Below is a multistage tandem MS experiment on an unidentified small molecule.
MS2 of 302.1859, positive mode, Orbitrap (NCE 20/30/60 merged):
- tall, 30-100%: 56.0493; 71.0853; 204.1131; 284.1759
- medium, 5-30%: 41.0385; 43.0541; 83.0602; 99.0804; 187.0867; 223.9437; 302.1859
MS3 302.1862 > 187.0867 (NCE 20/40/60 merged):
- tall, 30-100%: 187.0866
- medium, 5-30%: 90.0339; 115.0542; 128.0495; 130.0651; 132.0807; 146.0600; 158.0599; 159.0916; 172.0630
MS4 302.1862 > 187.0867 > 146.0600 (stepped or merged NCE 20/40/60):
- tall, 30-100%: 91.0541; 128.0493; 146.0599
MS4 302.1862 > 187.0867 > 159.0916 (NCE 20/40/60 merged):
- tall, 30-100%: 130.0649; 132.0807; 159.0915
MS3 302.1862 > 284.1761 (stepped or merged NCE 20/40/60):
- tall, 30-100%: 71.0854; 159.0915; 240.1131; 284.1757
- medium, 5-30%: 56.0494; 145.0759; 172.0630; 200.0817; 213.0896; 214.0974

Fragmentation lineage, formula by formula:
C17H24N3O2+ -(C6H13NO)-> C11H11N2O+ -(C2H3N)-> C9H8NO+
C17H24N3O2+ -(C6H13NO)-> C11H11N2O+ -(CO)-> C10H11N2+
C17H24N3O2+ -(H2O)-> C17H22N3O+
Ion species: [M+H]+
Q: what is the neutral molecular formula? C17H23N3O2
Deduced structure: O=c1c(NC(=O)C(C)CCC)c(C)n(C)n1-c1ccccc1
